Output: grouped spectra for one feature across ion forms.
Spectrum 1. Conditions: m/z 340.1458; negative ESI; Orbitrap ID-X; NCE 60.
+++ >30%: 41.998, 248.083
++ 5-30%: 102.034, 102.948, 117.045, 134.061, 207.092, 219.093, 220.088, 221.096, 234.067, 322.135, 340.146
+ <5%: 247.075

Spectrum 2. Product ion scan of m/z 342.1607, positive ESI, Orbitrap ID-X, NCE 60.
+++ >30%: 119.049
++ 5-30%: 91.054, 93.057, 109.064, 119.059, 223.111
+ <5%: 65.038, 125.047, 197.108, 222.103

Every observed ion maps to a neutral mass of 341.1531 from 340.1458 as [M-H]-; 341.1534 from 342.1607 as [M+H]+.
Question: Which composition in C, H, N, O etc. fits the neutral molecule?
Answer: C22H19N3O
Question: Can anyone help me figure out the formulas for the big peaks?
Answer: from the [M-H]- precursor, 248.083 C15H10N3O-; 221.096 C14H11N3-; 220.088 C14H10N3-; 134.061 C8H8NO-; 41.998 CNO-
Question: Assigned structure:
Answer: Cc1cccc(C(=O)Nc2c(-c3ccccc3)nc3cc(C)ccn23)c1
